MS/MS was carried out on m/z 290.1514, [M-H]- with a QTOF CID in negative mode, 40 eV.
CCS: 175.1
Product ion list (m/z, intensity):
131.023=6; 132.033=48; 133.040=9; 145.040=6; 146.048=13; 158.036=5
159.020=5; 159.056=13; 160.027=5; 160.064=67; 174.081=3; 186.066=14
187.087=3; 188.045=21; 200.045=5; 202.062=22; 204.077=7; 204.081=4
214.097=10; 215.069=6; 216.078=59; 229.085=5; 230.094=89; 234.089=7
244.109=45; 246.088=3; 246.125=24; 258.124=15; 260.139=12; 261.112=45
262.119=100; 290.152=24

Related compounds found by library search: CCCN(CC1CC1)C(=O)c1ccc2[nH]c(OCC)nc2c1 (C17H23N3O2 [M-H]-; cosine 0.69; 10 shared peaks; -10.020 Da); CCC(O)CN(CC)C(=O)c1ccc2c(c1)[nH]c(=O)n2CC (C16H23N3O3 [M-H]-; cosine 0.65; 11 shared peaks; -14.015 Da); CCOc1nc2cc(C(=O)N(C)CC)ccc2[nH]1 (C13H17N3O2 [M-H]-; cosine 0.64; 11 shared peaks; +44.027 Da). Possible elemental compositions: C15H21N3O3 (+1.3 ppm), C13H18FN7 (-7.2 ppm), C15H21F4N (-8.0 ppm); 14 CHNOPSFCl formulas within 10 ppm. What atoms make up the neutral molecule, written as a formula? C15H21N3O3. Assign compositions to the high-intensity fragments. 262.119 C13H16N3O3-, 230.094 C12H12N3O2-, 160.064 C9H8N2O-. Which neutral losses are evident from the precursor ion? C2H4 (ethylene) to 262.119. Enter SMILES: CCN(CCOC)C(=O)c1ccc2c(c1)[nH]c(=O)n2CC.
